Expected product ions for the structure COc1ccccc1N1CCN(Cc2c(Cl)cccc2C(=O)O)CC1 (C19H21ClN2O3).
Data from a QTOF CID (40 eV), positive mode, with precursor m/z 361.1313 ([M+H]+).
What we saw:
134.0607 4
135.0684 8
137.0840 2
150.0920 100
169.0058 3
190.1106 3
192.1263 4
194.0373 13
